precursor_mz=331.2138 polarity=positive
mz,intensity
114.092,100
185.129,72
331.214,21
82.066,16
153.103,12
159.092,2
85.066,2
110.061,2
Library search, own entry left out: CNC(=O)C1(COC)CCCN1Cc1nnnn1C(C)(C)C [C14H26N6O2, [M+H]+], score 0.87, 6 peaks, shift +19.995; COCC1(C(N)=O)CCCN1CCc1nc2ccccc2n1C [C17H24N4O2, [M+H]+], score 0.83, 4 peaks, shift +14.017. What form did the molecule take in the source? [M+H]+. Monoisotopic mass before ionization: 330.2056. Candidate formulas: C10H28ClFN8O (+2.0 ppm), C9H28FN8O2P (+2.5 ppm), C18H26N4O2 (+2.9 ppm), C17H30O6 (+6.9 ppm); 19 CHNOPSFCl formulas within 10 ppm. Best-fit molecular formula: C18H26N4O2. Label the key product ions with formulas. 185.129 C9H17N2O2+, 114.092 C6H12NO+, 82.066 C5H8N+. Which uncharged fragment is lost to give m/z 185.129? C9H10N2. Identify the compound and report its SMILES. CNC(=O)C1(COC)CCCN1CCc1nc2ccccc2n1C. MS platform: Bruker timsTOF Pro 2. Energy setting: stepped 20/40/60 eV. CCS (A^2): 179.6.
